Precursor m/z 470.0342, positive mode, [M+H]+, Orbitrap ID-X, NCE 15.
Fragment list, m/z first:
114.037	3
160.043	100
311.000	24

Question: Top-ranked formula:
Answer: C19H17Cl2N3O5S
Question: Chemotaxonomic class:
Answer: Organic acids and derivatives > Carboxylic acids and derivatives > Amino acids, peptides, and analogues
Question: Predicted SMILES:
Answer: Cc1onc(-c2c(Cl)cccc2Cl)c1C(=O)NC1C(=O)N2C1SC(C)(C)C2C(=O)O
Question: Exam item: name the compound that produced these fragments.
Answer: dicloxacillin
